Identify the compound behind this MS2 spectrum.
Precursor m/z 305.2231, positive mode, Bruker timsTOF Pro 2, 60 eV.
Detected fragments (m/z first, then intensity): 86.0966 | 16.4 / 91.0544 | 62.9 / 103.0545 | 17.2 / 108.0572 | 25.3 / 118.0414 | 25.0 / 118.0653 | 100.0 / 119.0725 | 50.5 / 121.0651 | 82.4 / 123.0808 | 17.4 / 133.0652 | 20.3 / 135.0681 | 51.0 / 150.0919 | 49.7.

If [M+H]+ is correct, the neutral compound is 305.2231 - 1.0073 = 304.2158 Da.
Candidate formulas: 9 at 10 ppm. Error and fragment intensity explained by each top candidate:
C11H28N8S +0.2 ppm, 3%
C18H28N2O2 +2.5 ppm, 100%
C13H29ClN6 +5.3 ppm, 52%
C11H25FN8O +7.5 ppm, 36%
C13H26F2N6 -9.5 ppm, 13%
Formula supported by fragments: C18H28N2O2, +2.5 ppm, RDBE 6.
The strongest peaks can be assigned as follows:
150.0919 C9H12NO+, loss of C9H17NO
135.0681 C8H9NO+, loss of C10H20NO
133.0652 C9H9O+, loss of C9H20N2O
121.0651 C8H9O+, loss of C10H20N2O
119.0725 C8H9N+, loss of C10H20NO2
118.0653 C8H8N+, loss of C10H21NO2
118.0414 C8H6O+, loss of C10H23N2O
108.0572 C7H8O+, loss of C11H21N2O
91.0544 C7H7+, loss of C11H22N2O2; benzyl/tropylium
Annotated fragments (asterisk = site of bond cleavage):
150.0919 *NCC(*)c1ccc(OC)cc1
133.0652 *CC(*)c1ccc(OC)cc1
121.0651 *C(*)c1ccc(OC)cc1
118.0414 *C(*)c1ccc(OC)cc1
Our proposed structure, COc1ccc(C(CNC(=O)C(C)C)N2CCCCC2)cc1, matches the formula C18H28N2O2.
